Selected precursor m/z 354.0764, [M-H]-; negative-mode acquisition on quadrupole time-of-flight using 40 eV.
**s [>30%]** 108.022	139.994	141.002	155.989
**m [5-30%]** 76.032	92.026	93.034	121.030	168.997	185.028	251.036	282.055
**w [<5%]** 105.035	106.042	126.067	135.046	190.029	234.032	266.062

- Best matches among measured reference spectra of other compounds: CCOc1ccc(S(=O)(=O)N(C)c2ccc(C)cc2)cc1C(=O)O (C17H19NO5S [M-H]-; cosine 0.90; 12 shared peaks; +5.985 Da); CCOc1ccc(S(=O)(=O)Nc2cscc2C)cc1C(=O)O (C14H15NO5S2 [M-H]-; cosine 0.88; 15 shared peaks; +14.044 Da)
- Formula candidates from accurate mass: C14H17N3O6S (-0.4 ppm), C8H15F5N5O3P (+1.2 ppm), C16H22NO2PS2 (+2.0 ppm); 111 CHNOPSFCl formulas within 10 ppm
- Neutral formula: C14H17N3O6S
- Which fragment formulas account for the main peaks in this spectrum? 155.989 C4H2N3O2S-; 141.002 C6H5O2S-; 139.994 C4H2N3OS-; 108.022 C4H2N3O-; 92.026 C4H2N3-
- Predicted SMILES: CCOc1ccc(S(=O)(=O)Nc2cn(C)nc2OC)cc1C(=O)O
